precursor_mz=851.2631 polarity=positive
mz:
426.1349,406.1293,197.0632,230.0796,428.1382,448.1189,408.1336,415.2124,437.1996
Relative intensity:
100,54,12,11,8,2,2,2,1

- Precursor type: [2M+H]+
- Formula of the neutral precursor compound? C21H22F3NO3S
- Can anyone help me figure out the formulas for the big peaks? 197.0632 C10H13O2S+
- Structure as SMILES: CCS(=O)(=O)c1ccc(C(C)NC(=O)C2(c3ccc(C(F)(F)F)cc3)CC2)cc1
- Which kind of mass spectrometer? Bruker timsTOF Pro 2
- Which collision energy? 40 eV
- Collision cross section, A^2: 276.1
